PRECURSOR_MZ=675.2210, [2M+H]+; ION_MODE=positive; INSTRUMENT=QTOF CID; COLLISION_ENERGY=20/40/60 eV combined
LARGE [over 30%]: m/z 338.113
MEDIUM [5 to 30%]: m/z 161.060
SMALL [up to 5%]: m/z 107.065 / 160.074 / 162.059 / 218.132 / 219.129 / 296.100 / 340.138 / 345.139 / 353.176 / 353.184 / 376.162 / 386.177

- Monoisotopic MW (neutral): 337.1063
- Identify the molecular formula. C18H15N3O4
- What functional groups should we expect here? amide; benzene ring
- Putative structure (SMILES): C=CCOc1ccc(C(=O)Nc2ccc(-c3noc(=O)[nH]3)cc2)cc1
- Name: N-[4-(5-oxo-4,5-dihydro-1,2,4-oxadiazol-3-yl)phenyl]-4-(prop-2-en-1-yloxy)benzamide
